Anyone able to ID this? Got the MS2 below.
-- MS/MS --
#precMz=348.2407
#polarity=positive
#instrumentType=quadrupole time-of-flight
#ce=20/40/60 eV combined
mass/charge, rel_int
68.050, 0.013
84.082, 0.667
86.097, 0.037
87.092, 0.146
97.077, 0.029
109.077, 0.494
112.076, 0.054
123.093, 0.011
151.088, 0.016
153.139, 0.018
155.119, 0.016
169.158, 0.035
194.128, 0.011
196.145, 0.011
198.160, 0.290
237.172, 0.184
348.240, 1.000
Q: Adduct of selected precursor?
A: [M+H]+
Q: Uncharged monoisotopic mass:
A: 347.2321
Q: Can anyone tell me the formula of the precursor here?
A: C18H30N5O2+
Q: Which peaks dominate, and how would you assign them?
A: 198.160 C10H20N3O+, 109.077 C6H9N2+, 84.082 C5H10N+
Q: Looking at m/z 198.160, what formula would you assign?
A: C10H20N3O+
Q: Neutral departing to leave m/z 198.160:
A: C8H10N2O
Q: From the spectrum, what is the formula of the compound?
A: C18H29N5O2
Q: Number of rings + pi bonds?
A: 7
Q: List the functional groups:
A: amide, lactam, tertiary amine, piperazine, pyrazole
Q: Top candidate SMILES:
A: N1(C(=O)CCc2c(C)n[nH]c2C)CCN(C2CCCCNC2=O)CC1
